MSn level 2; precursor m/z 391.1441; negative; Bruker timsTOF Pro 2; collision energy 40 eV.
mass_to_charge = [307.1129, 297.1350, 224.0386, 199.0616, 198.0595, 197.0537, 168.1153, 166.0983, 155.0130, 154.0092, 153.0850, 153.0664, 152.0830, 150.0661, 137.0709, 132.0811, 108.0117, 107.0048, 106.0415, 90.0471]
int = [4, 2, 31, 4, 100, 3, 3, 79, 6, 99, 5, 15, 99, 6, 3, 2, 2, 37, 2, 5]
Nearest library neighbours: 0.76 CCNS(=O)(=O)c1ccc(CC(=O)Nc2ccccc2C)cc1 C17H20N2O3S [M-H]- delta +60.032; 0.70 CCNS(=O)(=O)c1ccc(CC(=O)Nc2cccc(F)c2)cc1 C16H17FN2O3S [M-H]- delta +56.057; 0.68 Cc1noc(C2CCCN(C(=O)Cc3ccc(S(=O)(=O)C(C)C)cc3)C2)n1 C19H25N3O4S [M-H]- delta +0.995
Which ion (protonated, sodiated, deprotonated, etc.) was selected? [M-H]-
Empirical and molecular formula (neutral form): C18H24N4O4S
Q: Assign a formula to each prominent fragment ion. 224.0386 C10H10NO3S-, 198.0595 C9H12NO2S-, 166.0983 C8H12N3O-, 152.0830 C7H10N3O-, 150.0661 C7H8N3O-
Can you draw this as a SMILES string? CCNS(=O)(=O)c1ccc(CC(=O)N2CCCC(c3nc(C)no3)C2)cc1
